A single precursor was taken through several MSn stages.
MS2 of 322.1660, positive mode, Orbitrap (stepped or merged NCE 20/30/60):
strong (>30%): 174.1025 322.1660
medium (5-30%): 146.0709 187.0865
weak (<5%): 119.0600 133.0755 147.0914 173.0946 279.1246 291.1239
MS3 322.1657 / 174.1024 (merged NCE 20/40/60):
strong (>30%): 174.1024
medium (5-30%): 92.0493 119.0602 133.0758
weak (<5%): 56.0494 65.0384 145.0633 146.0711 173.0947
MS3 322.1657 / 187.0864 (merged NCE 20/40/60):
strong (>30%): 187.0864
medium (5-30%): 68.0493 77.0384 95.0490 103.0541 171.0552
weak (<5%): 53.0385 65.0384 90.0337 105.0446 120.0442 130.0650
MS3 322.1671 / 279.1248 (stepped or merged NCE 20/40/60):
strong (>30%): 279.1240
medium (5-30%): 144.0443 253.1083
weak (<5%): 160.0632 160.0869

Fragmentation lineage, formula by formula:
C18H20N5O+, minus C8H8N2O gives C10H12N3+
C18H20N5O+, minus C7H9N3 gives C11H11N2O+
C18H20N5O+, minus C2H5N gives C16H15N4O+
Adduct	[M+H]+
Formula	C18H19N5O
Smiles	CN(c1nc2ccccc2o1)C1CN(c2cc3c(nn2)CCC3)C1
